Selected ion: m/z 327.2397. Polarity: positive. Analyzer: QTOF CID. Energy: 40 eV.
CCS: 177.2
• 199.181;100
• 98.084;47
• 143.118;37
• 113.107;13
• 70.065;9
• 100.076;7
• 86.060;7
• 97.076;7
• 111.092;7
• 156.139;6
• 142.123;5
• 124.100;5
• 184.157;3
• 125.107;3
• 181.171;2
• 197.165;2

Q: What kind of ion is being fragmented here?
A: [M+H]+
Q: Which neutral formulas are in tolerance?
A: C9H30N10OS (-0.2 ppm), C13H31FN4O4 (-1.6 ppm), C16H30N4O3 (+1.9 ppm), C11H31ClN8O (+4.6 ppm), C10H31N8O2P (+5.1 ppm); 12 CHNOPSFCl formulas within 10 ppm
Q: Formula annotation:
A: C16H30N4O3
Q: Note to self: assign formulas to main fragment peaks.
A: 199.181 C11H23N2O+; 143.118 C7H15N2O+; 113.107 C6H13N2+; 98.084 C5H10N2+; 70.065 C4H8N+
Q: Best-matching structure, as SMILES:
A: COCCc1noc(CN2CCN(CC(O)C(C)(C)C)CC2)n1
